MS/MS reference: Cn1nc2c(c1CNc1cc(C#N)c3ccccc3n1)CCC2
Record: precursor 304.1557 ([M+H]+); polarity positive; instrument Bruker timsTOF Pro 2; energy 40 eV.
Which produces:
Low, <5%: [94.065	95.062	106.066	107.073	153.045]
Mid, 5-30%: [123.092	182.072]
High, >30%: [135.092]
Collision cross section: 174.8
